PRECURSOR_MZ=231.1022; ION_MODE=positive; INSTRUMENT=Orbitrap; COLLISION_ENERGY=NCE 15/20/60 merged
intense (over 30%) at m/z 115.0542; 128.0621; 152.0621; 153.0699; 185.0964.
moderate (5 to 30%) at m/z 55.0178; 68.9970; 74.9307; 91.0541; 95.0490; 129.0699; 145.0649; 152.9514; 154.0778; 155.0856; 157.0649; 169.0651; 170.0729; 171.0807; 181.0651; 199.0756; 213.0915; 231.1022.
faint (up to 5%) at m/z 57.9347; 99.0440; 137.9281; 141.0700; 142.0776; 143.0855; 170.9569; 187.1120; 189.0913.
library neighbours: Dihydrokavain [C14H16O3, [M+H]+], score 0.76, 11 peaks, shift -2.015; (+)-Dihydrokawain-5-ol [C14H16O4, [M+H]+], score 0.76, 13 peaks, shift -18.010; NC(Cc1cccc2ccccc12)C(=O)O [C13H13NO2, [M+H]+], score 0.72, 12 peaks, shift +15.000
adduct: [M+H]+
formula: C14H14O3
fragments: 185.0964 C13H13O+, 181.0651 C13H9O+, 155.0856 C12H11+, 153.0699 C12H9+, 152.0621 C12H8+, 128.0621 C10H8+, 115.0542 C9H7+, 91.0541 C7H7+
np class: Shikimates and Phenylpropanoids / Styrylpyrones / Kavalactones and derivatives
smiles: C(=Cc1ccccc1)C1CC(OC)=CC(=O)O1
name: Kawain
main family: Piperaceae
